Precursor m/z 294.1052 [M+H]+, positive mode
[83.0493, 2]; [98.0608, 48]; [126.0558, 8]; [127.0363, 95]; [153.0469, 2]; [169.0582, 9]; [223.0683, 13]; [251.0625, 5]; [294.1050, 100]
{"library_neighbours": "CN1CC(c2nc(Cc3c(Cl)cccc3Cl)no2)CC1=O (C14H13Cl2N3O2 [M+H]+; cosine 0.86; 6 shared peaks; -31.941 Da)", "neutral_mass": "293.0976", "formula": "C14H13F2N3O2", "rdbe": "9", "groups": "lactam, benzene ring, aryl fluoride", "smiles": "C1(c2nc(Cc3ccc(F)cc3F)no2)CC(=O)N(C)C1", "instrument": "Bruker timsTOF Pro 2", "collision_energy": "20 eV", "ccs": "168.2"}
